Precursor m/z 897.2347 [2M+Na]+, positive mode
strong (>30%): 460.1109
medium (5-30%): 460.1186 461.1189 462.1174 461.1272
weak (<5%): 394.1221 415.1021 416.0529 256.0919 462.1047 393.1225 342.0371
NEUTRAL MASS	437.1232
FORMULA	C17H22F3N3O5S
FRAGMENTS	256.0919 C11H14F3NNaO+
SMILES	NC(=O)c1ccc(S(=O)(=O)N2CCN(C(=O)C3CCCC(C(F)(F)F)C3)CC2)o1
INSTRUMENT	Bruker timsTOF Pro 2
COLLISION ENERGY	60 eV
CCS	272.1
